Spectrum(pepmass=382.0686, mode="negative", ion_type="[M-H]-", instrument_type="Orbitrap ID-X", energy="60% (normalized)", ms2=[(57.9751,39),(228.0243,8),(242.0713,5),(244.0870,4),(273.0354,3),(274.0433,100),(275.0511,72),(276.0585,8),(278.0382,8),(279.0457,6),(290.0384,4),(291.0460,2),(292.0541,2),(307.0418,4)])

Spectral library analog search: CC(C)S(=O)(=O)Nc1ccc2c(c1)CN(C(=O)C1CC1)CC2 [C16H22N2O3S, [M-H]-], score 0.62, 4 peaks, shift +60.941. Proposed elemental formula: C19H17N3O2S2. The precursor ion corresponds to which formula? C19H16N3O2S2-. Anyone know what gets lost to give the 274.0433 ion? C3H8O2S. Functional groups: sulfone, aniline nitrogen, benzene ring, pyridine, thiazole. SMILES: CC(C)S(=O)(=O)c1ccc2nccc(Nc3ccc4scnc4c3)c2c1.
